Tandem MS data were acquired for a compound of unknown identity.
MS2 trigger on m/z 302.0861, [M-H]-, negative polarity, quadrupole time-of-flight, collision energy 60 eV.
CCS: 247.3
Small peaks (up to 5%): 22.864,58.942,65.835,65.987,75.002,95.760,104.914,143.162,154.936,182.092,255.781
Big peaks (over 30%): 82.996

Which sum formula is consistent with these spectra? C16H17NO3S. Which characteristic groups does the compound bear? carboxylic acid; amide; benzene ring; thiophene. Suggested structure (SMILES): Cc1ccc(CC(CNC(=O)c2ccsc2)C(=O)O)cc1. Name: 2-[(4-methylphenyl)methyl]-3-[(thiophen-3-yl)formamido]propanoic acid.
